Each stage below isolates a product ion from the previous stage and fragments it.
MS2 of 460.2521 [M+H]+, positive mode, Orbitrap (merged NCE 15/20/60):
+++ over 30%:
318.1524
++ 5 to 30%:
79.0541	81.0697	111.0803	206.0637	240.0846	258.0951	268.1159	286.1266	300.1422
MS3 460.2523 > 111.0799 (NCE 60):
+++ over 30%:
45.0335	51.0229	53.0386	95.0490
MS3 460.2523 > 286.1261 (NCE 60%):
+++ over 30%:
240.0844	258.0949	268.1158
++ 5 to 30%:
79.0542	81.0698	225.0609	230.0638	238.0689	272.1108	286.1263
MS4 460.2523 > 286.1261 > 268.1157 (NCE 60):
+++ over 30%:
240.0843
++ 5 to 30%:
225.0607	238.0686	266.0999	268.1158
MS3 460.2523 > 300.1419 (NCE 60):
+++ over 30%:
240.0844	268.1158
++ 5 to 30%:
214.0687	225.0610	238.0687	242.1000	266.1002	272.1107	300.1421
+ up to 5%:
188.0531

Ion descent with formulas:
C26H38NO4S+ -(C19H27NO3S)-> C7H11O+
C26H38NO4S+ -(C9H18O3)-> C17H20NOS+ -(H2O)-> C17H18NS+
C26H38NO4S+ -(C8H16O3)-> C18H22NOS+
Give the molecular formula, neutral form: C26H37NO4S. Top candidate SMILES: COC1CCC(N(C(=O)C2CCC(C)CC2)c2cc(C3=CCCCC3)sc2C(=O)O)CC1.
